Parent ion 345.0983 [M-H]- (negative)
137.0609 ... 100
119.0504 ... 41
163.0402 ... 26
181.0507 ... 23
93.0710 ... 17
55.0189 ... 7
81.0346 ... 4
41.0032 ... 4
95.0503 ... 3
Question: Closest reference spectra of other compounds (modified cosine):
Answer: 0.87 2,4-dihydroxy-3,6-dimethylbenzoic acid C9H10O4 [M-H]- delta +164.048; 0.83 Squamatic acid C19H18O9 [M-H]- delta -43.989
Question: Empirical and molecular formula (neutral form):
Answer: C18H18O7
Question: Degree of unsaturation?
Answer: 10
Question: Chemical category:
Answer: Phenylpropanoids and polyketides > Depsides and depsidones
Question: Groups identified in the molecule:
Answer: carboxylic acid; ester; phenol; benzene ring
Question: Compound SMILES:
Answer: Cc1cc(C(=O)Oc2c(C)cc(C(=O)O)c(O)c2C)c(O)c(C)c1O
Question: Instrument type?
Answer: Orbitrap ID-X
Question: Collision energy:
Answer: NCE 60
